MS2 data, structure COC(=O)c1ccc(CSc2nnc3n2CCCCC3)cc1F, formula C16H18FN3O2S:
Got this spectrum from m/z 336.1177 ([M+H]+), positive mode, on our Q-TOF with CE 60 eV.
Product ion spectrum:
77.0386;21 105.0336;16 108.0371;19 109.0447;17 115.0204;21 123.0243;13 127.0204;13 136.0322;13 139.0559;100 140.0285;46 154.0438;59 168.0595;35
CCS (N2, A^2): 173.9
